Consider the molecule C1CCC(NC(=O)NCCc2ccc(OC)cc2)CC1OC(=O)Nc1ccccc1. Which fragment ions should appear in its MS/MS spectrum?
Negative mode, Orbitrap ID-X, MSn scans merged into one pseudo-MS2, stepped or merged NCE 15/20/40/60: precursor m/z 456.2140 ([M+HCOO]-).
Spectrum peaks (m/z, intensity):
1) 41.998   0.90 CNO-
2) 44.998   0.06 CHO2-
3) 57.034   0.09 C3H5O-
4) 59.025   0.03 CH3N2O-
5) 95.050   0.07 C6H7O-
6) 106.043   0.07 C7H6O-
7) 112.077   0.09 C6H10NO-
8) 114.092   0.36 C6H12NO-
9) 157.098   0.97 C7H13N2O2-
10) 291.171   1.00 C16H23N2O3-
11) 410.208   0.09 C23H28N3O4-
